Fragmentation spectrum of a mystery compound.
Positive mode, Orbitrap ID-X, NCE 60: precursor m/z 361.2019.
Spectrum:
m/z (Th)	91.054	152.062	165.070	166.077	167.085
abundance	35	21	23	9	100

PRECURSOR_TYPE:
[M+H]+
Main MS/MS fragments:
167.085 C13H11+; 165.070 C13H9+; 91.054 C7H7+
What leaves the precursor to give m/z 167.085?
C9H14N4O
Are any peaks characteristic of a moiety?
91.054 = benzyl/tropylium
MolecularFormula:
C22H24N4O
What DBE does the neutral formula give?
13
What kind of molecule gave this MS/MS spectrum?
Benzene and substituted derivatives / Diphenylmethanes
Structural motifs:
amide, tertiary amine, benzene ring, imidazole
Structure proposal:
O=C(NCCc1cnc[nH]1)C1CN(C(c2ccccc2)c2ccccc2)C1
